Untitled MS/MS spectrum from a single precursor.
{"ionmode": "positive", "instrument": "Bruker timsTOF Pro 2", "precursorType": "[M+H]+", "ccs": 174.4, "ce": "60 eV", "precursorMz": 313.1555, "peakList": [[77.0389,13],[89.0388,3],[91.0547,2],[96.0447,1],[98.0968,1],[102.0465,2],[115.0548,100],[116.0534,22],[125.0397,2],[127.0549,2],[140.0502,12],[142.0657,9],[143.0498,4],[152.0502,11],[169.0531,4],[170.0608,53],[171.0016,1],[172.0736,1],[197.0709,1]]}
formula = C18H20N2O3
groups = amide; benzene ring; pyridine
smiles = CC1CN(C(=O)c2cc(Oc3ccccc3)ccn2)CCCO1
